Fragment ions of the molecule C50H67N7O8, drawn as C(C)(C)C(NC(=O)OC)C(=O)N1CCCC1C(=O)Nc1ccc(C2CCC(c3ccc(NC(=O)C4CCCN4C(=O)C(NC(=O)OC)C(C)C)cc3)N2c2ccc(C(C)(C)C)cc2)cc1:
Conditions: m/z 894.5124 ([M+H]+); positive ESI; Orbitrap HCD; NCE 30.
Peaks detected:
255.133 5
130.086 6
70.065 100
